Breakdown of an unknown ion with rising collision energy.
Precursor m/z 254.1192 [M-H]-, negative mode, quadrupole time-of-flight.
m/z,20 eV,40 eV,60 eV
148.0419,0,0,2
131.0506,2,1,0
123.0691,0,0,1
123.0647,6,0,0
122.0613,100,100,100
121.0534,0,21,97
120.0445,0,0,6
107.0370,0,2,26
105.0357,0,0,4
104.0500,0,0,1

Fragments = 122.0613 C7H8NO-; 121.0534 C7H7NO-; 107.0370 C6H5NO-
Formula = C16H17NO2
Name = N-(2-hydroxy-4-methylphenyl)-2-(4-methylphenyl)acetamide
Smiles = Cc1ccc(CC(=O)Nc2ccc(C)cc2O)cc1
